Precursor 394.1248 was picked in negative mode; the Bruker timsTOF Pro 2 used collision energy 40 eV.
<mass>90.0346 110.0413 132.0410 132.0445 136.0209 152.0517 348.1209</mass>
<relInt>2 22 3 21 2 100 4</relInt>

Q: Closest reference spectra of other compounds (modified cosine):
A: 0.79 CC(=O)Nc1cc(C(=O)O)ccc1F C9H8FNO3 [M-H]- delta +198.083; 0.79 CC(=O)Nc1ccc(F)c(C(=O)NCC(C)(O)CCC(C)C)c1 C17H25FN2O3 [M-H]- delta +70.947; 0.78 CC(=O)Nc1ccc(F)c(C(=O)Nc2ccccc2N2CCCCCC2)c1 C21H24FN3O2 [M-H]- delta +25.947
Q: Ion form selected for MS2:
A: [M+HCOO]-
Q: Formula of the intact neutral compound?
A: C17H20FN3O2S
Q: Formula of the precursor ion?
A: C18H21FN3O4S-
Q: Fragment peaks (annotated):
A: 152.0517 C8H7FNO-, 132.0445 C8H6NO-, 110.0413 C6H5FN-
Q: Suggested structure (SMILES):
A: CC(=O)Nc1ccc(F)c(C(=O)NC(C)c2csc(C(C)C)n2)c1
